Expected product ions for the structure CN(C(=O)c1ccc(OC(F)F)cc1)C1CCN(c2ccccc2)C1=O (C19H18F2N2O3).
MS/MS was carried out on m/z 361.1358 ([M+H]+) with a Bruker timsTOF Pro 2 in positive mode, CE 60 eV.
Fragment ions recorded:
121.029 [100] (C7H5O2+), 171.026 [19] (C8H5F2O2+), 93.034 [14] (C6H5O+), 95.029 [5] (C6H4F+)
CCS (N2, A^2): 185.7
